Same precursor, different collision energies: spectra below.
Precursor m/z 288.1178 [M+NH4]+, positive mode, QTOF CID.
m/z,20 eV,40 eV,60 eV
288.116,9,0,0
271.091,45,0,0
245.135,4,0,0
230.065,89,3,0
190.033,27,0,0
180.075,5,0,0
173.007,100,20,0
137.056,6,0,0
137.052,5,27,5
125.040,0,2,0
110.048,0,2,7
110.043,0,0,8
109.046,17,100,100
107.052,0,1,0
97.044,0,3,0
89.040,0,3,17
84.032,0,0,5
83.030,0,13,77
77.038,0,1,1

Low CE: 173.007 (C7H6FO2S+) most intense. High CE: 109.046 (C7H6F+) most intense.
FORMULA	C12H15FN2O2S
SMILES	CCC(CC#N)NS(=O)(=O)c1c(C)cccc1F
